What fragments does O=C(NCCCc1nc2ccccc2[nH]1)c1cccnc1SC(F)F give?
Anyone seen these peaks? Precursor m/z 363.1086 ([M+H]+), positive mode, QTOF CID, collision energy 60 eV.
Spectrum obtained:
159.092 999 C10H11N2+
138.002 145 C6H4NOS+
131.061 279
124.020 75
119.061 75 C7H7N2+
110.006 76 C5H4NS+
96.025 140
92.050 88
Ion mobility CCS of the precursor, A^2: 183.8
